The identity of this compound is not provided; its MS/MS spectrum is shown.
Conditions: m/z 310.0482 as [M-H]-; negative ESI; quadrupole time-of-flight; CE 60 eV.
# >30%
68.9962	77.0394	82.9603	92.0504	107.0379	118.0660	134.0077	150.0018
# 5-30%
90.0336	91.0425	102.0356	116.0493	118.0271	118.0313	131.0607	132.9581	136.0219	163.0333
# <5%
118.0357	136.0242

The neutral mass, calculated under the [M-H]- assumption, is 310.0482 + 1.0073 = 311.0555 Da.
10 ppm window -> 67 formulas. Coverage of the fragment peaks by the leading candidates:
C11H16F2NO3PS -0.6 ppm, 84%
C10H12F3N3O3S +1.1 ppm, 100%
C13H11F2N3O2S +4.7 ppm, 83%
C12H13ClF3NO3 +6.0 ppm, 87%
C10H15F2N3O2S2 -6.1 ppm, 84%
Given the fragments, C10H12F3N3O3S is the most plausible formula (+1.1 ppm; RDBE 5).
Fragment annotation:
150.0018 C7H4NOS-, loss of C3H7F3N2O2
118.0660 C8H8N-, loss of C2H3F3N2O3S
116.0493 C8H6N-, loss of C2H5F3N2O3S
92.0504 C6H6N-, loss of C4H5F3N2O3S
90.0336 C6H4N-, loss of C4H7F3N2O3S
77.0394 C6H5-, loss of C4H6F3N3O3S
68.9962 CF3-, loss of C9H11N3O3S
Product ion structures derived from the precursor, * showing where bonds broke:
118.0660 *CCNc1ccccc1*
116.0493 *CCNc1ccccc1*
92.0504 *Nc1ccccc1*
90.0336 *Nc1ccccc1*
Confirmed: NC(=O)NCCNc1ccccc1S(=O)(=O)C(F)(F)F (C10H12F3N3O3S).
